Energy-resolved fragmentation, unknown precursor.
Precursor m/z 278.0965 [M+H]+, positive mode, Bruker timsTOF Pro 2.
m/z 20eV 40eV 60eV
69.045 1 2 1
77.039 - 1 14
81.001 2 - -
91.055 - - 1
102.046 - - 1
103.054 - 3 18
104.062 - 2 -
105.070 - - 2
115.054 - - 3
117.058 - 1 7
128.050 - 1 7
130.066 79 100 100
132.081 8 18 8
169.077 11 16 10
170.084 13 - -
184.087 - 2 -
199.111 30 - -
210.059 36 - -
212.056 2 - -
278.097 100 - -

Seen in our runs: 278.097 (C13H16N3O2S+) tops the low-energy scan, 130.066 (C9H8N+) tops the high-energy scan.
1. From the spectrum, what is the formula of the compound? C13H15N3O2S
2. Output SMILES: CS(=O)(=O)N1CC(n2ccnc2)Cc2ccccc21
3. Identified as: 3-(1H-imidazol-1-yl)-1-methanesulfonyl-1,2,3,4-tetrahydroquinoline
